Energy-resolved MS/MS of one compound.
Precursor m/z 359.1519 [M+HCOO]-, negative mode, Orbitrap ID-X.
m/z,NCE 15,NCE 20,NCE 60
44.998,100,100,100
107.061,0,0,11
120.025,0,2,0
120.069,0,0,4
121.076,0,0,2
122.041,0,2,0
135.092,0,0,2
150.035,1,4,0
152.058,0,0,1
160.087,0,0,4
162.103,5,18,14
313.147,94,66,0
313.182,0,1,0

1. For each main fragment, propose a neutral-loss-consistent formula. 313.147 C17H18FN4O-, 162.103 C9H12N3-, 107.061 C6H7N2-
2. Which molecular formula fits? C17H19FN4O
3. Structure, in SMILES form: O=C(NCc1ccc(F)cc1)N1CCn2nc(C3CC3)cc2C1
